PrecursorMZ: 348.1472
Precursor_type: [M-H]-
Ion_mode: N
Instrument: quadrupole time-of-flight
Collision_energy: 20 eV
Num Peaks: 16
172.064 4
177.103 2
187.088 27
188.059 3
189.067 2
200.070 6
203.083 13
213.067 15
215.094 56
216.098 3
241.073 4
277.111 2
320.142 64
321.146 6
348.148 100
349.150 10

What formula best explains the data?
C19H19N5O2
Report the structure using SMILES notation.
n1nccn1-c1cccc(C(=O)N(C)CC(=O)Nc2ccc(C)cc2)c1
